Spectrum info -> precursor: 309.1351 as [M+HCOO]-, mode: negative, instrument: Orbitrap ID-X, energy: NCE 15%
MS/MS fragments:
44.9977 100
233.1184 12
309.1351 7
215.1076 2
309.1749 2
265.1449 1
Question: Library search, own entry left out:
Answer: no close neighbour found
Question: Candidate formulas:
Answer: C8H20N6O2S (+0.2 ppm), C12H21FO5 (-1.5 ppm), C15H20O4 (+2.8 ppm), C13H25FS2 (-4.8 ppm); 7 CHNOPSFCl formulas within 5 ppm
Question: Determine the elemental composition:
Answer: C15H20O4
Question: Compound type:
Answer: Lipids and lipid-like molecules > Prenol lipids
Question: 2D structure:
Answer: CC1=C2C(=CC(C)(CO)C2O)C(=O)C(C)(O)C12CC2
Question: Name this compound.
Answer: (3S,6S,7R)-illudin S
Question: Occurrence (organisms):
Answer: Omphalotus illudens, Omphalotus olearius, Omphalotus guepiniformis, Omphalotus olivascens
